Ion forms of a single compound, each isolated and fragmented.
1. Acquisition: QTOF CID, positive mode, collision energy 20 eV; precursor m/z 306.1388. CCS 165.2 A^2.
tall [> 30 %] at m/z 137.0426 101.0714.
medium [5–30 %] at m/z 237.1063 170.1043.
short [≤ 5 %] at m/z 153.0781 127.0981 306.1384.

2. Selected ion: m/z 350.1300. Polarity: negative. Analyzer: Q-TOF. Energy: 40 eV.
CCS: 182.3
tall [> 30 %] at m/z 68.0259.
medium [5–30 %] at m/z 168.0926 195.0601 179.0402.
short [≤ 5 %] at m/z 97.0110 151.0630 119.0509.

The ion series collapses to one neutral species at 305.1315 from 306.1388 as [M+H]+; 305.1318 from 350.1300 as [M+HCOO]-.
Q: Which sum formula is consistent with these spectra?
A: C14H19N5OS
Q: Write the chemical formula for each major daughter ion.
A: from the [M+H]+ precursor, 237.1063 C12H17N2OS+; 170.1043 C6H12N5O+; 153.0781 C6H9N4O+; 137.0426 C8H9S+; 101.0714 C4H9N2O+
Q: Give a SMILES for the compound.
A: n1cnn(CC(C)NC(=O)NC2CCCc3sccc32)c1
Q: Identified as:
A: 1-(4,5,6,7-tetrahydro-1-benzothiophen-4-yl)-3-[1-(1H-1,2,4-triazol-1-yl)propan-2-yl]urea
